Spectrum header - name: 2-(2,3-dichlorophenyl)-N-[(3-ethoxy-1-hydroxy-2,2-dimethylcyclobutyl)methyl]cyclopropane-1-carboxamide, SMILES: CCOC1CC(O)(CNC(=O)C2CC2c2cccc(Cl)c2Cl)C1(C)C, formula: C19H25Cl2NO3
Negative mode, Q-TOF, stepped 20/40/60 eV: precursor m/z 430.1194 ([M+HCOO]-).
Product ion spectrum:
110.0249, 40 <C5H4NO2->; 158.9775, 83 <C7H5Cl2->; 267.9945, 33 <C12H8Cl2NO2->; 269.0017, 66; 338.0729, 869 <C17H18Cl2NO2->; 384.1149, 1000 <C19H24Cl2NO3->; 430.1202, 70
